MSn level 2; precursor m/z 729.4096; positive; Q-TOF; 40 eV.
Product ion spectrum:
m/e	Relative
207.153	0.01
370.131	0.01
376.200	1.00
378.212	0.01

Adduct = [2M+Na]+
Neutral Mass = 353.2103
Formula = C21H27N3O2
Fragments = 376.200 C21H27N3NaO2+
Smiles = N1(C(=O)CN2CCN(C(=O)C3CC=CCC3)CC2)CCc2ccccc21
